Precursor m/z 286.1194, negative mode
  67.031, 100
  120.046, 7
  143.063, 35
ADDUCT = [M-H]-
NEUTRAL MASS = 287.1270
FORMULA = C15H17N3O3
GROUPS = carboxylic acid; amide; benzene ring; imidazole
SMILES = n1ccn(-c2ccc(C(=O)NC(C(=O)O)C(C)C)cc2)c1
INSTRUMENT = Bruker timsTOF Pro 2
COLLISION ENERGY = 60 eV
CCS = 175.6
